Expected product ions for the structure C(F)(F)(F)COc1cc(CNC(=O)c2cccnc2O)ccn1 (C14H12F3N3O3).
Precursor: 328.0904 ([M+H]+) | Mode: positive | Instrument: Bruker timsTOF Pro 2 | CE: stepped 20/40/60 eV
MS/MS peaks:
# HIGH [above 30% of base peak]
122.0242 [C6H4NO2+], 123.0560, 207.0744 [C8H10F3N2O+], 328.0910 [C14H13F3N3O3+]
# MID [5-30%]
95.0608 [C5H7N2+], 199.0744, 227.0697
